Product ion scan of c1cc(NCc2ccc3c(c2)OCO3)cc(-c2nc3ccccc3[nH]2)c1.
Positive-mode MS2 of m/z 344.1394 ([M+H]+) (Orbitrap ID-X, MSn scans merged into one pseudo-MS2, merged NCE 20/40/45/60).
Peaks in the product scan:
51.023	35
77.038	25	C6H5+
105.033	18	C7H5O+
135.044	70	C8H7O2+
181.076	63
182.084	100
209.095	37	C13H11N3+
222.103	34	C14H12N3+
